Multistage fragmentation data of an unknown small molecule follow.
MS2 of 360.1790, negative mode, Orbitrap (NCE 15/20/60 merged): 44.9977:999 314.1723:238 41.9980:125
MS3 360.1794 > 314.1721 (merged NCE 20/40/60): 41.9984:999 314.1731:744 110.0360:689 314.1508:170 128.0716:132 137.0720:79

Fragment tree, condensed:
C16H22N7O3- -(CH2O2)-> C15H20N7O-
{"adduct": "[M+HCOO]-", "formula": "C15H21N7O", "smiles": "CN(Cc1nnc2n1CCNC2=O)c1ccnc(C(C)(C)C)n1"}
